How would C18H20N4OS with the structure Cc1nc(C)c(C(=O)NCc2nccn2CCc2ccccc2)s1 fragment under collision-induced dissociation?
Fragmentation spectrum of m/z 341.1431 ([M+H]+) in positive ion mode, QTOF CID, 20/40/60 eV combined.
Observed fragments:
81.0454: 5 (C4H5N2+); 105.0707: 13 (C8H9+); 112.0225: 18 (C5H6NS+); 140.0174: 31 (C6H6NOS+); 169.0772: 11 (C11H9N2+); 170.0847: 6 (C11H10N2+); 185.1083: 64 (C12H13N2+); 341.1435: 100 (C18H21N4OS+)
